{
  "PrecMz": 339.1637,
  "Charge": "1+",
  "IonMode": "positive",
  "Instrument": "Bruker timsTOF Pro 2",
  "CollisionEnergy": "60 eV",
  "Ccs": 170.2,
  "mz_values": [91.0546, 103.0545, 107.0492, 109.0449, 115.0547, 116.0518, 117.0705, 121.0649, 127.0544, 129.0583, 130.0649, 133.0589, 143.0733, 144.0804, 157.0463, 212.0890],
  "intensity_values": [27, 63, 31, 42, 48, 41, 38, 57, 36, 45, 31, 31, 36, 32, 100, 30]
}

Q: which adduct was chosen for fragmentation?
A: [M+H]+
Q: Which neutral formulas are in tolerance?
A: C16H20F2N4O2 (+2.9 ppm), C16H29ClFO2P (-4.0 ppm), C10H23ClN8O3 (-5.1 ppm), C11H18F4N8 (-7.8 ppm); 43 CHNOPSFCl formulas within 10 ppm
Q: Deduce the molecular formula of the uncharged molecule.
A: C16H20F2N4O2
Q: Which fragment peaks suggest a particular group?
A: 91.0546 = benzyl/tropylium
Q: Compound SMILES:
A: Cc1nnc(CN2CCOC(c3cccc(OC(F)F)c3)C2)n1C
